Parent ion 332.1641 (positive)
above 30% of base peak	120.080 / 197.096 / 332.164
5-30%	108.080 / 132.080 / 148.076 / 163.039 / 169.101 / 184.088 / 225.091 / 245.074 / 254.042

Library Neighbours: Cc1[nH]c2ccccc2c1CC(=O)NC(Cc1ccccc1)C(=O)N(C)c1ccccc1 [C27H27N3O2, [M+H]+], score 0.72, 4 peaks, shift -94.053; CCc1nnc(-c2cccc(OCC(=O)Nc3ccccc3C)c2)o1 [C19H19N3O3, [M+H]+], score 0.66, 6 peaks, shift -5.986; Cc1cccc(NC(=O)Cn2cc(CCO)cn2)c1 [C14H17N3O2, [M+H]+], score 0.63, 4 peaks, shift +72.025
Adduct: [M+H]+
Neutral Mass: 331.1572
Candidate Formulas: C22H21NO2 (-1.2 ppm), C17H24F3NS (-4.0 ppm), C16H27Cl2N3 (-4.2 ppm); 21 CHNOPSFCl formulas within 5 ppm
Formula: C22H21NO2
Fragments: 197.096 C14H13O+, 184.088 C13H12O+, 169.101 C13H13+, 120.080 C8H10N+, 108.080 C7H10N+
Smiles: Cc1ccc(-c2ccc(OCC(=O)Nc3cccc(C)c3)cc2)cc1
Instrument: Orbitrap ID-X
Collision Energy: NCE 20
